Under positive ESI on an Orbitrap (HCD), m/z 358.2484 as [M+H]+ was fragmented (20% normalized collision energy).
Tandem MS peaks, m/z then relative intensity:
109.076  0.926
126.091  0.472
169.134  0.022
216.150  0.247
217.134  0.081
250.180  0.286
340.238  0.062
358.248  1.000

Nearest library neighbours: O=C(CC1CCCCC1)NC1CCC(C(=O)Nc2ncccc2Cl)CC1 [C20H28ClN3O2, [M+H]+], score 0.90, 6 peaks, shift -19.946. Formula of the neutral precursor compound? C21H31N3O2. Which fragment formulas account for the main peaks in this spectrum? 340.238 C21H30N3O+; 250.180 C15H24NO2+; 217.134 C13H17N2O+; 216.150 C13H18N3+; 126.091 C7H12NO+; 109.076 C6H9N2+. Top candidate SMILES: O=C(CC1CCCCC1)NC1CCC(C(=O)NCc2ccccn2)CC1. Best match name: 4-(2-cyclohexylacetamido)-N-[(pyridin-2-yl)methyl]cyclohexane-1-carboxamide.
